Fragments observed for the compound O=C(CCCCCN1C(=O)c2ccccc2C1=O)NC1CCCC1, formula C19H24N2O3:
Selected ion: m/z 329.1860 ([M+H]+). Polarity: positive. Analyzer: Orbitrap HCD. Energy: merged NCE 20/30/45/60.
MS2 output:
69.070 11
86.096 84
97.065 11
160.039 49
244.097 13
256.095 43
329.184 100
